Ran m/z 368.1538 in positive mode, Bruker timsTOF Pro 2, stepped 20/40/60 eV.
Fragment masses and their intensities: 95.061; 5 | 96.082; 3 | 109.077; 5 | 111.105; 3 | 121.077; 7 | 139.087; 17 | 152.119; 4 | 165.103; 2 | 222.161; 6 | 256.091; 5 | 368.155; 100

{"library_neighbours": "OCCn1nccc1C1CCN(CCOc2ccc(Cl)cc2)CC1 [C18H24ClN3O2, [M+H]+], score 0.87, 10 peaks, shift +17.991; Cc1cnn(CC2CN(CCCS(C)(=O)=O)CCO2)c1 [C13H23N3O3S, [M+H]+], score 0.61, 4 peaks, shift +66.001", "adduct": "[M+H]+", "candidate_formulas": "C18H23ClFN3O2 (+0.7 ppm), C15H23F2NO7 (+6.2 ppm), C16H25N5OS2 (-9.6 ppm); 74 CHNOPSFCl formulas within 10 ppm", "formula": "C18H23ClFN3O2", "fragments": "256.091 C13H16ClFNO+; 139.087 C7H11N2O+", "groups": "alcohol; tertiary amine; benzene ring; piperidine; pyrazole; aryl fluoride; aryl chloride", "smiles": "OCCn1nccc1C1CCN(CCOc2ccc(Cl)c(F)c2)CC1", "name": "2-(5-{1-[2-(4-chloro-3-fluorophenoxy)ethyl]piperidin-4-yl}-1H-pyrazol-1-yl)ethan-1-ol"}
